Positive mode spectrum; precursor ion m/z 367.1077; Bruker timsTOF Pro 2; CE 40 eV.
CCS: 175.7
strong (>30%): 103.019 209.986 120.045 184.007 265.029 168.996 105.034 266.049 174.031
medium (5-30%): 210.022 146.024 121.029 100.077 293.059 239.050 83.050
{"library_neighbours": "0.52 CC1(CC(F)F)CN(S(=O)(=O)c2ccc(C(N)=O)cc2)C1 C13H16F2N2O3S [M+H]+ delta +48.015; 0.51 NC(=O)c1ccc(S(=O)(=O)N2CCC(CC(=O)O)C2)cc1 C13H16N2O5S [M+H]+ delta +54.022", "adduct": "[M+H]+", "neutral_mass": "366.0998", "formula": "C15H18N4O5S", "rdbe": "9", "smiles": "Cc1noc(C2CCC(CNS(=O)(=O)c3cccc(C(N)=O)c3)O2)n1"}
